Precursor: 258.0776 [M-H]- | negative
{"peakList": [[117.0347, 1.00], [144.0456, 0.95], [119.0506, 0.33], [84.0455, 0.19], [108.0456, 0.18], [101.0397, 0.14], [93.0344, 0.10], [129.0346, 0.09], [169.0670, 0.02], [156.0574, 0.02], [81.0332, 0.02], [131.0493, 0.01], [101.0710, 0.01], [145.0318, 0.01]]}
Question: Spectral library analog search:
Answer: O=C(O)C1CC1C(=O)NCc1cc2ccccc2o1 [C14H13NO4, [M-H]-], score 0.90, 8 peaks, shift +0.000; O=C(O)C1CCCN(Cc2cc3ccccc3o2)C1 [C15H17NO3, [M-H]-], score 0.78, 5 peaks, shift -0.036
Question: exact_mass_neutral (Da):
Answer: 259.0845
Question: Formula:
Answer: C14H13NO4
Question: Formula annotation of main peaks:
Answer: 144.0456 C9H6NO-; 119.0506 C8H7O-; 117.0347 C8H5O-
Question: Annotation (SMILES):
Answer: O=C(O)C1(C(=O)NCc2cc3ccccc3o2)CC1
Question: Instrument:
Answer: Bruker timsTOF Pro 2
Question: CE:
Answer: 60 eV
Question: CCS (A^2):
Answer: 165.3
